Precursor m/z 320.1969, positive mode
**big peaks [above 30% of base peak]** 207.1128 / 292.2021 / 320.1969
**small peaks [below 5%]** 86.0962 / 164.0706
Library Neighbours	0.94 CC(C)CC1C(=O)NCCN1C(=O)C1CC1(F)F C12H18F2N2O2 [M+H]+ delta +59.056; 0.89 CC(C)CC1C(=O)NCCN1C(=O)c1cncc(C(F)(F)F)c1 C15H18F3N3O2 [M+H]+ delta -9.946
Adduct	[M+H]+
Candidate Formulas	C17H25N3O3 (+0.1 ppm), C15H27F2N3S (+0.8 ppm), C12H25F4N3O2 (+4.2 ppm); 8 CHNOPSFCl formulas within 5 ppm
Formula	C17H25N3O3
Precursor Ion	C17H26N3O3+
Fragments	292.2021 C16H26N3O2+, 207.1128 C11H15N2O2+
Smiles	CC(C)CC1C(=O)NCCN1C(=O)c1cc(C(C)C)[nH]c(=O)c1
Name	4-[2-hydroxy-6-(propan-2-yl)pyridine-4-carbonyl]-3-(2-methylpropyl)piperazin-2-one
Instrument	Orbitrap ID-X
Collision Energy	NCE 20%
